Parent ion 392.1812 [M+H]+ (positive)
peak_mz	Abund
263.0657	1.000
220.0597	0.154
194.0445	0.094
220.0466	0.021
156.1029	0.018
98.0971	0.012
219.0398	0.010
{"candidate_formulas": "C21H30NO2PS (+1.1 ppm), C20H26FN3O2S (+2.4 ppm), C15H27ClFN7S (+4.6 ppm), C15H21N9O4 (+5.8 ppm); 100 CHNOPSFCl formulas within 10 ppm", "formula": "C20H26FN3O2S", "fragments": "263.0657 C13H12FN2OS+, 220.0597 C12H11FNS+, 194.0445 C10H9FNS+", "smiles": "COCC1CCN(C(=O)NC(C)c2sc(-c3ccc(F)cc3)nc2C)CC1", "instrument": "Bruker timsTOF Pro 2", "collision_energy": "40 eV", "ccs": "200.5"}
